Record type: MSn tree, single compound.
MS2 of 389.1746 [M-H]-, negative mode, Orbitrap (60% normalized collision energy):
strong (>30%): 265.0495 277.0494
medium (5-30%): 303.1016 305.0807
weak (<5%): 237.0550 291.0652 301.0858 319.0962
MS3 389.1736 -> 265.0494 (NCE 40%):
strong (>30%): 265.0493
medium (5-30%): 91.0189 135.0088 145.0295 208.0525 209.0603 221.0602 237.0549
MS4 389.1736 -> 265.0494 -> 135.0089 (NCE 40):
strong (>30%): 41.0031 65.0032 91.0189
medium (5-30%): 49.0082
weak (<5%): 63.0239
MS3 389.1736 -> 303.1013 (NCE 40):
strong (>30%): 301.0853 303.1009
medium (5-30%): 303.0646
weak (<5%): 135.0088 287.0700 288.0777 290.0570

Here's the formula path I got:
C25H25O4- -(C9H16)-> C16H9O4-
C25H25O4- -(C5H10O)-> C20H15O3-
Give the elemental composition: C25H26O4. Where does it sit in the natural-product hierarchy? Shikimates and Phenylpropanoids / Isoflavonoids / Isoflavones. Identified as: Corylifol A. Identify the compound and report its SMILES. CC(C)=CCCC(C)=CCc1cc(-c2coc3cc(O)ccc3c2=O)ccc1O. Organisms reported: Cullen corylifolium.
